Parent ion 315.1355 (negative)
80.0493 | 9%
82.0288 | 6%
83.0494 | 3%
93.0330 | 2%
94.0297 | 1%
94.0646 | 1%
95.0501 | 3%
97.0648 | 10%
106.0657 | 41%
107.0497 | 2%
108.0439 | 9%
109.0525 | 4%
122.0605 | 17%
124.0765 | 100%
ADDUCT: [M-H]-
NEUTRAL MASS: 316.1423
CANDIDATE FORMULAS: C9H22ClFN6O3 (+0.6 ppm), C17H20N2O4 (+1.5 ppm), C16H25ClO4 (-4.3 ppm); 47 CHNOPSFCl formulas within 10 ppm
FORMULA: C17H20N2O4
FRAGMENTS: 124.0765 C7H10NO-; 122.0605 C7H8NO-; 108.0439 C6H6NO-; 106.0657 C7H8N-; 80.0493 C5H6N-
SMILES: n1cc(C(C)C)oc1CN1CCOc2ccccc2C1C(=O)O
INSTRUMENT: Bruker timsTOF Pro 2
COLLISION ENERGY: 40 eV
CCS: 188.9
